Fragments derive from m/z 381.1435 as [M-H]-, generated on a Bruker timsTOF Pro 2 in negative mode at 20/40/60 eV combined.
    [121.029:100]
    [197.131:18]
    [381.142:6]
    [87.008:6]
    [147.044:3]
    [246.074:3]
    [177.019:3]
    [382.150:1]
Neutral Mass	382.1529
Candidate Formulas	C14H27N2O8P (+0.7 ppm), C21H22N2O5 (-5.5 ppm), C16H25ClF2N2O4 (+9.6 ppm); 109 CHNOPSFCl formulas within 10 ppm
Formula	C21H22N2O5
Precursor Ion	C21H21N2O5-
Fragments	121.029 C7H5O2-
Smiles	COc1ccccc1N1CC(C(=O)N2CCOc3cc(O)ccc3C2)CC1=O
